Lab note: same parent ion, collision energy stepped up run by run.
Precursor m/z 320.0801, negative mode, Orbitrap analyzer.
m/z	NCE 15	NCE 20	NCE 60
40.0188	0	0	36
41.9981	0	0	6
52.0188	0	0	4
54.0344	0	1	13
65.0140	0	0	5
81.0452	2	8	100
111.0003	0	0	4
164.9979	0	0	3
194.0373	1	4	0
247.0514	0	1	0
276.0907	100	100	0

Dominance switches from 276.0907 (C14H15ClN3O-) to 81.0452 (C4H5N2-) across the collision energy range.
adduct: [M-H]-
formula: C15H16ClN3O3
smiles: CCC(NC(=O)c1cc(C)[nH]n1)(C(=O)O)c1ccc(Cl)cc1
